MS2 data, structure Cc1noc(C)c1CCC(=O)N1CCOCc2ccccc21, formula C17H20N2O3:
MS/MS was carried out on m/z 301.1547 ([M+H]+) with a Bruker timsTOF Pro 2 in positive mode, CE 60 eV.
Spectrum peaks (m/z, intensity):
117.0579: 1.00 [C8H7N+]; 132.0450: 0.38 [C8H6NO+]; 68.0504: 0.28 [C4H6N+]; 107.0734: 0.27 [C7H9N+];
106.0660: 0.27 [C7H8N+]; 77.0395: 0.20 [C6H5+]; 104.0505: 0.14 [C7H6N+]; 110.0607: 0.12 [C6H8NO+]
